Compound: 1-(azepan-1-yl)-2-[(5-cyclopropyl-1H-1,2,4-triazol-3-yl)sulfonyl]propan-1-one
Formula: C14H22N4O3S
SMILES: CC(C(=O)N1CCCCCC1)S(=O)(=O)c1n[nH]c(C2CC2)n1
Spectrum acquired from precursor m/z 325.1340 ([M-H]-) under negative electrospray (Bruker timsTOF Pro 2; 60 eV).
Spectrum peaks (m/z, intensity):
strong (>30%): 146.072 134.072 108.057 [C5H6N3-]
medium (5-30%): 178.063 162.068 133.063 83.025 66.010 [C2N3-]
